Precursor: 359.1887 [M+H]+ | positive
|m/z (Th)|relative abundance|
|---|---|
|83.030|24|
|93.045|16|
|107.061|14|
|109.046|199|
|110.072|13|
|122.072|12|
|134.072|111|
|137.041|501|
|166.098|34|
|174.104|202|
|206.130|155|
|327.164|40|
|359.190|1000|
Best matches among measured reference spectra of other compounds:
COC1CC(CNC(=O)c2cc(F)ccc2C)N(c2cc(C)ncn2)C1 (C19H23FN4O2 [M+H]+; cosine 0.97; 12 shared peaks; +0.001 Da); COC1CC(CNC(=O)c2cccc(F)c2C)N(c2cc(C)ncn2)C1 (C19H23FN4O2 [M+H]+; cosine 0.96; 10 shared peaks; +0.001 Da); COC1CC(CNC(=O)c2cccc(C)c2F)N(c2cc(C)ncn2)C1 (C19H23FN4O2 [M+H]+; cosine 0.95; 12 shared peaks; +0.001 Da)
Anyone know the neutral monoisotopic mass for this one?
358.1805
Formulas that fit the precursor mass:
C13H29Cl2FN6 (-0.2 ppm), C19H23FN4O2 (+2.6 ppm), C11H22N10O4 (-3.1 ppm); 59 CHNOPSFCl formulas within 10 ppm
Neutral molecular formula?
C19H23FN4O2
Elemental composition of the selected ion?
C19H24FN4O2+
Putative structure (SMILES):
COC1CC(CNC(=O)c2ccc(F)c(C)c2)N(c2cc(C)ncn2)C1
Instrument:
Bruker timsTOF Pro 2
Collision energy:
20/40/60 eV combined
Collision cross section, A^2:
188.3
